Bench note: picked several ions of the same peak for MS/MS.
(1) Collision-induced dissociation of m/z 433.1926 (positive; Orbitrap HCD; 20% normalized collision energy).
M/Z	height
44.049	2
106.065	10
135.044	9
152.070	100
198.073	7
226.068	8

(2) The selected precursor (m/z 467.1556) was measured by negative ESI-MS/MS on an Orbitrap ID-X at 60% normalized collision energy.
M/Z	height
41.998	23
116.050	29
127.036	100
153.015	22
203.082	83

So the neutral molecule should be 432.1853 from 433.1926 as [M+H]+; 432.1862 from 467.1556 as [M+Cl]-.
1. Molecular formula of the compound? C23H26F2N2O4
2. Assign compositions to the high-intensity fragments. from the [M+H]+ precursor, 226.068 C11H10F2NO2+; 198.073 C10H10F2NO+; 152.070 C8H10NO2+; 135.044 C8H7O2+; 106.065 C7H8N+
3. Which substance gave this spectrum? dapt
4. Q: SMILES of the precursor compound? CC(NC(=O)Cc1cc(F)cc(F)c1)C(=O)NC(C(=O)OC(C)(C)C)c1ccccc1
